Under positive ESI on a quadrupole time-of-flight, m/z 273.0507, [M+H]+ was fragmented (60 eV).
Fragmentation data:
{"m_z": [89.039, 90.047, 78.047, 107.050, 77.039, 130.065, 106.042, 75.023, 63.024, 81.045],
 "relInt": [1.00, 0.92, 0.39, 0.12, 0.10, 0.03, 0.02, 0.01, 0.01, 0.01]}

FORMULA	C11H10F2N2O2S
SMILES	O=S(=O)(c1ccc(Cn2cccn2)cc1)C(F)F
